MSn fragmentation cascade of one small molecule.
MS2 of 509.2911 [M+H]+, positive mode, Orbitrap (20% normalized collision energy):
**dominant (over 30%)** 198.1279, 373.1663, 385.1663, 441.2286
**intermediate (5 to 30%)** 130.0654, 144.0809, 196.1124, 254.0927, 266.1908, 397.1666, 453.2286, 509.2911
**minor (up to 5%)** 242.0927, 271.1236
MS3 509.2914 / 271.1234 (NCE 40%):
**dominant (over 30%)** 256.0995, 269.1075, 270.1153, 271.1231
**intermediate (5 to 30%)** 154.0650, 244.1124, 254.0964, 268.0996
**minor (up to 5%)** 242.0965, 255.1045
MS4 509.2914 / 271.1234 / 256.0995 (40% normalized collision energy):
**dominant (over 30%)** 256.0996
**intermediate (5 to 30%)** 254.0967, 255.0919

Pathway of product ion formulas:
C32H37N4O2+, minus C13H22N2O2 gives C19H15N2+, minus CH3 gives C18H12N2+
Best-fit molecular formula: C32H36N4O2
Known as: Amauromine
Tentative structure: C=CC(C)(C)C12CC3C(=O)N4C(CC5(C(C)(C)C=C)c6ccccc6NC45)C(=O)N3C1Nc1ccccc12
